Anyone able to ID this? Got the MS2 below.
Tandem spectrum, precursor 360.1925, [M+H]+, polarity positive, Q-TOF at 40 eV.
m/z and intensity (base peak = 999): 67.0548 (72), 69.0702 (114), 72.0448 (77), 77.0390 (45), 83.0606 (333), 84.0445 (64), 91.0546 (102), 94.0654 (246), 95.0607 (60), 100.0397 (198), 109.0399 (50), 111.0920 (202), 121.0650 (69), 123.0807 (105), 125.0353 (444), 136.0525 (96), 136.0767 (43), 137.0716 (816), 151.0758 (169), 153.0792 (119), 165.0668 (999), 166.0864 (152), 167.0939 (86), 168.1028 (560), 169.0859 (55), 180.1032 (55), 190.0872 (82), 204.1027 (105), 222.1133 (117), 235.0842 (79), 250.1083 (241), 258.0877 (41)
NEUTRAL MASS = 359.1845
FRAGMENTS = 168.1028 C9H14NO2+; 166.0864 C9H12NO2+; 165.0668 C8H9N2O2+; 151.0758 C9H11O2+; 137.0716 C7H9N2O+; 125.0353 C5H5N2O2+; 111.0920 C6H11N2+; 83.0606 C4H7N2+
FORMULA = C19H25N3O4
SMILES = c1(OC)cc(NC(=O)CCc2nc(C3CCCC3)no2)cc(OC)c1C
